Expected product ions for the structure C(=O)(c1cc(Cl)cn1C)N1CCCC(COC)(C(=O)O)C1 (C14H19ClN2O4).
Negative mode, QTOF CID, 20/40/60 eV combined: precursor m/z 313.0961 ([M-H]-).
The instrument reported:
strong (>30%): 114.0117 [C5H5ClN-] 237.0800 [C12H14ClN2O-] 269.1058 [C13H18ClN2O2-] 313.0955 [C14H18ClN2O4-]
medium (5-30%): 99.9959 [C4H3ClN-] 122.0612 [C7H8NO-]
